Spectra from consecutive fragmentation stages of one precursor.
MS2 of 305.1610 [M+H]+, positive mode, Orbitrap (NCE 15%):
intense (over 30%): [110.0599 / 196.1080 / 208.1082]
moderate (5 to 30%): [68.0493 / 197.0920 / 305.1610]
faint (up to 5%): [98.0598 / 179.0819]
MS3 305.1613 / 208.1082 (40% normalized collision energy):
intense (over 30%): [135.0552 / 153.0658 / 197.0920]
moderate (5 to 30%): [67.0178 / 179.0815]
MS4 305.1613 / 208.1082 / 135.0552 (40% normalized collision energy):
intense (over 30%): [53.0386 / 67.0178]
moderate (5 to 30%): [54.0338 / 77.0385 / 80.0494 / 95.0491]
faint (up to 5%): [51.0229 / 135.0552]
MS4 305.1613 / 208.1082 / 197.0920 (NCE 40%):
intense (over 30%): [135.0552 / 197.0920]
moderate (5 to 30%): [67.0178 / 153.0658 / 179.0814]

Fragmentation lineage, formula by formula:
C15H21N4O3+, minus C5H7NO gives C10H14N3O2+, minus C3H7NO gives C7H7N2O+
{"formula": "C15H20N4O3", "smiles": "Cc1noc(C)c1CNC(=O)c1n[nH]c2c1CC(C)OC2C"}
